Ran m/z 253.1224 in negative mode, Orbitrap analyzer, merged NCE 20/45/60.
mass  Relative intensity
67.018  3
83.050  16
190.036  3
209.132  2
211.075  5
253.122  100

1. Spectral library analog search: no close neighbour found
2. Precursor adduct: [M-H]-
3. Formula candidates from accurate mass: C12H19ClN4 (-0.6 ppm), C12H18F4O (+1.2 ppm), C10H15FN6O (+2.1 ppm), C17H18O2 (-3.9 ppm), C10H23FN2S2 (+4.0 ppm); 9 CHNOPSFCl formulas within 5 ppm
4. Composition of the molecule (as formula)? C17H18O2
5. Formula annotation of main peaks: 211.075 C14H11O2-; 83.050 C5H7O-
6. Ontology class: Phenylpropanoids and polyketides > Stilbenes
7. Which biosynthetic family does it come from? Shikimates and Phenylpropanoids; Stilbenoids; Monomeric stilbenes
8. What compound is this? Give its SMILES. CC(C)c1c(O)cc(C=Cc2ccccc2)cc1O
9. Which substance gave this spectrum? Benvitimod
10. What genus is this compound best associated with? Photorhabdus
